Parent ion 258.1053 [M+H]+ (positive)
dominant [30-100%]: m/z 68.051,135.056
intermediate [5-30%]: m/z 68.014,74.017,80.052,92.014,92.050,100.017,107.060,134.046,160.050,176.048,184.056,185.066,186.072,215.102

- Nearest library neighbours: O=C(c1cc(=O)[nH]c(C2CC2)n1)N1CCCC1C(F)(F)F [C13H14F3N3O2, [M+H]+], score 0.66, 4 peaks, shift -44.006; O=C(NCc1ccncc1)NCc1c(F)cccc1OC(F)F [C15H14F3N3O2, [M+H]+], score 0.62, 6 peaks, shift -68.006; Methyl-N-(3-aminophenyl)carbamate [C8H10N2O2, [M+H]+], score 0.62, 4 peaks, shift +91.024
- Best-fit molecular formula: C11H13F2N3O2
- Identified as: 2-cyclopropyl-N-(1,1-difluoropropan-2-yl)-6-oxo-1,6-dihydropyrimidine-4-carboxamide
- Putative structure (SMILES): CC(NC(=O)c1cc(=O)[nH]c(C2CC2)n1)C(F)F
- MS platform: Bruker timsTOF Pro 2
- Collision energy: 60 eV
- CCS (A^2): 159.6
